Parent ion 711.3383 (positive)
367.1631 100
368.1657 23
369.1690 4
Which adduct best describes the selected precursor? [2M+Na]+
What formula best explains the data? C19H24N2O4
What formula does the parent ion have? C38H48N4NaO8+
Which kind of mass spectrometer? Bruker timsTOF Pro 2
Collision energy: stepped 20/40/60 eV
CCS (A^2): 273.7
